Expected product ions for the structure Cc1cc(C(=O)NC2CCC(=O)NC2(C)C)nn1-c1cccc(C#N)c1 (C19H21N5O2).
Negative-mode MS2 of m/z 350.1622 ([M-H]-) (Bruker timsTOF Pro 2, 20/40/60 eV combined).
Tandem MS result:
medium (5-30%): 155.062 [C10H7N2-] | strong (>30%): 117.046 / 182.072 [C11H8N3-]
CCS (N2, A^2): 198.5
